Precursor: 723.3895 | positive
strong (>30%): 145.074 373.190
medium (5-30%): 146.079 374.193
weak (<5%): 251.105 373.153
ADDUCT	[2M+Na]+
FORMULA	C22H26N2O2
FRAGMENTS	251.105 C15H16NaO2+, 145.074 C7H10N2Na+
SMILES	CC(C)c1ccc2c(c1)C1(CCO2)CC1C(=O)N(C)Cc1ccccn1
INSTRUMENT	Bruker timsTOF Pro 2
COLLISION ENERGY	60 eV
CCS	282.8
